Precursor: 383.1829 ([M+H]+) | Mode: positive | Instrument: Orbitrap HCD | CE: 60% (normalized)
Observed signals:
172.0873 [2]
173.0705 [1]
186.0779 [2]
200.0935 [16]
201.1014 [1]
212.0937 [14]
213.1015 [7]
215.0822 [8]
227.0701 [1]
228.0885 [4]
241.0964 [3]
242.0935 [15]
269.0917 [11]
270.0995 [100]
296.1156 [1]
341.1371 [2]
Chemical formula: C19H22N6O3
Functional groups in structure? amide; benzene ring; imidazole
SMILES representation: c12ccc(OC(C)C(N)=O)cc1OCCn1cc(-c3ncnn3C(C)C)nc1-2
